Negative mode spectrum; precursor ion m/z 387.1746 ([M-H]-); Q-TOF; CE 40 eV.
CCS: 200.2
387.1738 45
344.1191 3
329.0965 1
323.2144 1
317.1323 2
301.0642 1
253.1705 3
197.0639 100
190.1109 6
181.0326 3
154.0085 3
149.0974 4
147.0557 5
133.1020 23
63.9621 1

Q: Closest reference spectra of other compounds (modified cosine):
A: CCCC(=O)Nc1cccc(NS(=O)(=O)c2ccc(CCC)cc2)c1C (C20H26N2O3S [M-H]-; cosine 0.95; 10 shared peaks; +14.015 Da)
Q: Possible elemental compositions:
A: C21H28N2O3S (-0.5 ppm), C17H32F3O2PS (+1.6 ppm), C20H33ClO3S (-5.2 ppm); 95 CHNOPSFCl formulas within 10 ppm
Q: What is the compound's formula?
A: C21H28N2O3S
Q: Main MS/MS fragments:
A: 197.0639 C10H13O2S-, 190.1109 C11H14N2O-, 147.0557 C8H7N2O-, 133.1020 C10H13-
Q: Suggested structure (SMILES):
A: CCCC(=O)Nc1cccc(NS(=O)(=O)c2ccc(CC(C)C)cc2)c1C
